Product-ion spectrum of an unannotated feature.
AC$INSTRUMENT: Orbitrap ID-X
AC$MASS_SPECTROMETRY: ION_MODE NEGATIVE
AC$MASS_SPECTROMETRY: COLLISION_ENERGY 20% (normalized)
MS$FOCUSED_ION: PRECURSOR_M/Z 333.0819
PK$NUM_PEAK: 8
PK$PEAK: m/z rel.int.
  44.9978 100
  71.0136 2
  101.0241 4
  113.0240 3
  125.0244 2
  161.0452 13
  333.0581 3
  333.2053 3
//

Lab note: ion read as [M+HCOO]-, so M = 333.0819 - 44.9982 = 288.0837 Da.
Exam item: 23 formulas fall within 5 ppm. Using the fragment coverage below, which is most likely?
C11H11F3N4O2 +1.0 ppm, 100%
C9H8N10O2 +1.8 ppm, 100%
C13H17FO4S +1.9 ppm, 100%
C12H16O8 -2.8 ppm, 100%
C8H12F4N4O3 -3.0 ppm, 100%
Fragment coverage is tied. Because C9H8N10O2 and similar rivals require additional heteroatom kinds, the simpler C12H16O8 is chosen (-2.8 ppm; RDBE 5).
Fragment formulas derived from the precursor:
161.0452 C6H9O5-, loss of C7H8O5
101.0241 C4H5O3-, loss of C9H12O7
44.9978 CHO2-, loss of C12H16O8
Fragment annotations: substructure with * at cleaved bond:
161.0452 *C1OC(CO)C(O)C(O)C1O
101.0241 *C(O)C(O)C(*)CO
Can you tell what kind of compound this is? Carbohydrates and carbohydrate conjugates
We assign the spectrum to Dianthoside, formula C12H16O8, SMILES c1(=O)ccoc(C)c1OC1OC(CO)C(O)C(O)C1O.
